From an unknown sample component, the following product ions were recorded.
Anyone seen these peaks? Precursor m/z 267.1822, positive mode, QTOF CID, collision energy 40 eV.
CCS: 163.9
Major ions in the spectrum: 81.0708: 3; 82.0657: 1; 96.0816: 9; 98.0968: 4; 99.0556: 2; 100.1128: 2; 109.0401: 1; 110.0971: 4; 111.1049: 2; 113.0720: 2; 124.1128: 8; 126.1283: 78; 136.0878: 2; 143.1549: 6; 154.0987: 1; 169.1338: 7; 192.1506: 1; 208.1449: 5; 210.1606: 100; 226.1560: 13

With [M+H]+ as the ion type, we get M = 267.1822 - 1.0073 = 266.1749.
A 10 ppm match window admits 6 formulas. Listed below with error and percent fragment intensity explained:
C10H23FN4O3 -1.9 ppm, 37%
C13H22N4O2 +2.4 ppm, 100%
C11H27N2O3P -3.8 ppm, 36%
C8H23ClN8 +5.6 ppm, 44%
Fragment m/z 113.0720 (C5H9N2O+) is derivable from C13H22N4O2 only; C8H23ClN8 lacks the atoms for it.
C13H22N4O2 explains the most fragment signal, so it is taken as the formula (+2.4 ppm, 5 rings plus double bonds).
Which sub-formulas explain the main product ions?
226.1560 C11H20N3O2+, loss of acetonitrile (C2H3N)
169.1338 C9H17N2O+, loss of C4H6N2O
126.1283 C8H16N+, loss of C5H7N3O2
124.1128 C8H14N+, loss of C5H9N3O2
96.0816 C6H10N+, loss of C7H13N3O2
Matched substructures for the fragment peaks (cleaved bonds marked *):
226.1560 *CC(NC(=O)Cc1nonc1C)C(C)(C)C*
169.1338 *C(=O)NC1CN(CC)CC1(C)C
126.1283 *C1CN(CC)CC1(C)C
124.1128 *C1CN(CC)CC1(C)C
The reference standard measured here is N-(1-ethyl-4,4-dimethylpyrrolidin-3-yl)-2-(4-methyl-1,2,5-oxadiazol-3-yl)acetamide, C13H22N4O2, CCN1CC(NC(=O)Cc2nonc2C)C(C)(C)C1.
